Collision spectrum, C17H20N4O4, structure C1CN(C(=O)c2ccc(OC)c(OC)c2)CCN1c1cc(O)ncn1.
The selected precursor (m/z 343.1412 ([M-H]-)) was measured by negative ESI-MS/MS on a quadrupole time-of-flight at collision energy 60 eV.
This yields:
strong (>30%): 122.036 [C5H4N3O-] 134.037 [C6H4N3O-] 136.052 [C6H6N3O-] 177.043 [C7H5N4O2-]
medium (5-30%): 93.035 [C6H5O-] 107.015 109.040 [C5H5N2O-] 163.028
CCS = 193.3
